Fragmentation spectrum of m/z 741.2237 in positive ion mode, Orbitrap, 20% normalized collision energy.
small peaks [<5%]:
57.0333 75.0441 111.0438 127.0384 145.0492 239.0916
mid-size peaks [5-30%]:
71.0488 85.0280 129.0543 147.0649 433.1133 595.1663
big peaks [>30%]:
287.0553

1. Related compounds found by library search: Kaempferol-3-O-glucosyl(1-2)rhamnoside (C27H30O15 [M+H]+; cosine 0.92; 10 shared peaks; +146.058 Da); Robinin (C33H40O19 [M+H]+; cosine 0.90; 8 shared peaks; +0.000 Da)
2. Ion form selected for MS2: [M+H]+
3. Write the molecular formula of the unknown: C33H40O19
4. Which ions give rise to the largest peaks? 433.1133 C21H21O10+; 287.0553 C15H11O6+; 129.0543 C6H9O3+; 85.0280 C4H5O2+; 71.0488 C4H7O+
5. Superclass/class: Phenylpropanoids and polyketides > Flavonoids
6. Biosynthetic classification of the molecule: Shikimates and Phenylpropanoids > Flavonoids > Flavonols
7. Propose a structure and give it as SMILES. CC1OC(Oc2c(-c3ccc(O)cc3)oc3cc(OC4OC(C)C(O)C(O)C4OC4OC(CO)C(O)C(O)C4O)cc(O)c3c2=O)C(O)C(O)C1O
8. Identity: Grosvenorine
9. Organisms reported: Sedum sarmentosum
